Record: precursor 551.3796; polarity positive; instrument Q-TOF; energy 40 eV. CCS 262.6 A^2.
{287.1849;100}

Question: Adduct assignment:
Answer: [2M+Na]+
Question: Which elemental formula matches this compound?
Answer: C14H24N4O
